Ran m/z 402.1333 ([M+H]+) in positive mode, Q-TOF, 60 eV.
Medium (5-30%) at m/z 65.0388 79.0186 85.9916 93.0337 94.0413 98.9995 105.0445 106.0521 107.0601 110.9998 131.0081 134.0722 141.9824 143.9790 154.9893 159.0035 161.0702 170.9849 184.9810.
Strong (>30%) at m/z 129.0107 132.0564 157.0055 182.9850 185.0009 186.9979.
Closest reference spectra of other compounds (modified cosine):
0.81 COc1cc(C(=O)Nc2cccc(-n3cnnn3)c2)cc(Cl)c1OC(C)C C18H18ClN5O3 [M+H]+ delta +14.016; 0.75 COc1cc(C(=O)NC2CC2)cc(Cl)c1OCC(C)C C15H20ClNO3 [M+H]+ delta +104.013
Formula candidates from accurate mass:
C19H20ClN5O3 (+1.4 ppm), C18H28NO3PS2 (+3.0 ppm), C11H21F2N7O5S (-8.2 ppm), C15H24ClN7S2 (+9.2 ppm); 144 CHNOPSFCl formulas within 10 ppm
Which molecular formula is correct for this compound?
C19H20ClN5O3
Can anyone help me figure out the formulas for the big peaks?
185.0009 C8H6ClO3+; 157.0055 C7H6ClO2+; 129.0107 C6H6ClO+
DBE:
12
Please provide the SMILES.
COc1cc(C(=O)Nc2ccc(-n3cnnn3)cc2)cc(Cl)c1OCC(C)C
